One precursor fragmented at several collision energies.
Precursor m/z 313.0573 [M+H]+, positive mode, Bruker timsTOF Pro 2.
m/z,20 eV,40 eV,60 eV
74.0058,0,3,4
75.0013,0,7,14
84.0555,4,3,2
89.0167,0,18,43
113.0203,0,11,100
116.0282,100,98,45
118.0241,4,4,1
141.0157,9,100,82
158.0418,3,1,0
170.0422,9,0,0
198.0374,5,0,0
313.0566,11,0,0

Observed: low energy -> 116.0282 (C3H6N3S+) base peak; high energy -> 113.0203 (C6H3F2+) base peak.
- Assign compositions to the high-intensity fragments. 141.0157 C7H3F2O+; 116.0282 C3H6N3S+; 113.0203 C6H3F2+
- Elemental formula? C12H10F2N4O2S
- What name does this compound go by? 2-[(3,5-difluorophenyl)formamido]-N-(3-methyl-1,2,4-thiadiazol-5-yl)acetamide
- Give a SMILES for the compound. Cc1nsc(NC(=O)CNC(=O)c2cc(F)cc(F)c2)n1
